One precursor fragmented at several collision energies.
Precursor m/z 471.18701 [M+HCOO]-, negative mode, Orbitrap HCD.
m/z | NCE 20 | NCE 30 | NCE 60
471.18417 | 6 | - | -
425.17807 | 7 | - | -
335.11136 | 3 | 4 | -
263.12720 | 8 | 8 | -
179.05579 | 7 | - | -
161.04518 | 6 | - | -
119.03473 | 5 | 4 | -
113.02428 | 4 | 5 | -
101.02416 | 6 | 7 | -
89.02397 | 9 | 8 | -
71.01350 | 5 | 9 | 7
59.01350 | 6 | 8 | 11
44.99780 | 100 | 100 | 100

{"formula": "C21H30O9", "class": "Prenol lipids / Terpene lactones", "np_class": "Terpenoids; Sesquiterpenoids; Guaiane sesquiterpenoids", "smiles": "O1C(=O)C(=C)C2CCC(C)(O)C3CC(OC4OC(CO)C(O)C(O)C4O)C(=C)C3C12"}
